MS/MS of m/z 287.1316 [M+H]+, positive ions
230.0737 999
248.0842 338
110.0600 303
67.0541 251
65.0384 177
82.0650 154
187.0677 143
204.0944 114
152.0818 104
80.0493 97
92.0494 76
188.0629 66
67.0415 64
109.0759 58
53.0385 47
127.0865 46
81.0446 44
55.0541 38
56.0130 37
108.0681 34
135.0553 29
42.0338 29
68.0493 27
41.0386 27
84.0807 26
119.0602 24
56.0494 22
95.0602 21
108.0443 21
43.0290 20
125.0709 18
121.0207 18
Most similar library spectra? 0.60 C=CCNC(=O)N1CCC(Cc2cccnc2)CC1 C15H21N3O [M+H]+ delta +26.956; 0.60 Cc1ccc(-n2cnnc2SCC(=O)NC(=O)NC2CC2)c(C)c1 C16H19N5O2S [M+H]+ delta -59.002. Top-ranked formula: C12H16F2N4O2. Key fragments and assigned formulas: 230.0737 C9H10F2N3O2+; 204.0944 C8H12F2N3O+; 187.0677 C8H9F2N2O+; 152.0818 C7H10N3O+; 110.0600 C6H8NO+; 82.0650 C5H8N+; 67.0541 C5H7+; 65.0384 C5H5+. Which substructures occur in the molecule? urea; piperidine. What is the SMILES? O=C(NC1CC1)N1CCC(c2noc(C(F)F)n2)CC1. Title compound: N-cyclopropyl-4-[5-(difluoromethyl)-1,2,4-oxadiazol-3-yl]piperidine-1-carboxamide. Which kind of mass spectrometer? Orbitrap ID-X, MSn scans merged into one pseudo-MS2. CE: stepped or merged NCE 20/30/40/60.
